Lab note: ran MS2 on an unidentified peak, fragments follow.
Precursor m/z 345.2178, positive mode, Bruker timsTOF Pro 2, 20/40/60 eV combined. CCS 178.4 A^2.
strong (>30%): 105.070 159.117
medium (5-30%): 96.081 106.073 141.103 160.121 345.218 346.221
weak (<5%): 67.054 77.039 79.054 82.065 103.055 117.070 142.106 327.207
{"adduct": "[M+H]+", "neutral_mass": "344.2100", "precursor_ion": "C20H29N2O3+", "fragments": "159.117 C12H15+, 141.103 C7H13N2O+, 105.070 C8H9+, 96.081 C6H10N+, 82.065 C5H8N+", "diagnostic_ions": "77.039 = phenyl", "formula": "C20H28N2O3", "rdbe": "8", "groups": "amide, alcohol, benzene ring, piperidine", "name": "2-{3-hydroxy-1-[1-(2-methylphenyl)cyclopentanecarbonyl]piperidin-3-yl}acetamide", "smiles": "Cc1ccccc1C1(C(=O)N2CCCC(O)(CC(N)=O)C2)CCCC1"}
